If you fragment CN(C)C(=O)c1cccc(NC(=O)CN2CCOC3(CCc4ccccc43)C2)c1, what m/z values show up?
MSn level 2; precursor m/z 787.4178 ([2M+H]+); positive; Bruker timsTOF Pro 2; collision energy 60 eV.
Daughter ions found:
strong (>30%): 394.214 [C23H28N3O3+] 266.150 [C13H20N3O3+] 248.140 [C13H18N3O2+] 203.083 [C11H11N2O2+] 202.123 [C13H16NO+] 165.102 [C9H13N2O+]
medium (5-30%): 221.093 [C11H13N2O3+] 129.071 [C10H9+]
